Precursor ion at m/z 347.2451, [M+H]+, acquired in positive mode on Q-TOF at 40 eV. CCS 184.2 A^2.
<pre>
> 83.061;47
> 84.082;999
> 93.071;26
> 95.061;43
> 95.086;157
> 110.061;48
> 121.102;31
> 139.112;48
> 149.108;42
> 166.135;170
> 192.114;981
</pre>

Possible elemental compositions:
C18H35ClN2O2 (-2.5 ppm), C19H30N4O2 (+2.7 ppm), C19H38OS2 (+4.1 ppm), C14H30F4N4O (+6.5 ppm); 16 CHNOPSFCl formulas within 10 ppm
Formula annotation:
C19H30N4O2
What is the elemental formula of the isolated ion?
C19H31N4O2+
Translate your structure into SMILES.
C1CCN(C(=O)NC2CCCC23CCOCC3)CC1n1cc(C)cn1
